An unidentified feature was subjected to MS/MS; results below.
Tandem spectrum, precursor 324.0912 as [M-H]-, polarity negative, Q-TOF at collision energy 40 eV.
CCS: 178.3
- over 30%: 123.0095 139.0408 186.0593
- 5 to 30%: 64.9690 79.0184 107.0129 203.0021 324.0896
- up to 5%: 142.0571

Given [M-H]-, one obtains M = 324.0912 + 1.0073 = 325.0985 Da.
Taking C15H19NO5S from the 57 candidates at 10 ppm (+0.3 ppm error, RDBE 7).
Explained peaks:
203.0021 C7H7O5S-, loss of C8H11N
186.0593 C8H12NO2S-, loss of C7H6O3
139.0408 C7H7O3-, loss of C8H11NO2S
123.0095 C6H3O3-, loss of C9H15NO2S
107.0129 C6H3O2-, loss of C9H15NO3S
79.0184 C5H3O-, loss of C10H15NO4S
64.9690 HO2S-, loss of C15H17NO3
Substructure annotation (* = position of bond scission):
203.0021 *S(=O)(=O)c1cc(C(=O)OC)oc1C
186.0593 *S(=O)(=O)NC1C2C3CCC(C3)C12
139.0408 *c1cc(C(=O)OC)oc1C
107.0129 *C(=O)c1cc(*)c(C)o1
Confirmed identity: methyl 5-methyl-4-({tricyclo[3.2.1.0,2,4]octan-3-yl}sulfamoyl)furan-2-carboxylate, C15H19NO5S, COC(=O)c1cc(S(=O)(=O)NC2C3C4CCC(C4)C23)c(C)o1
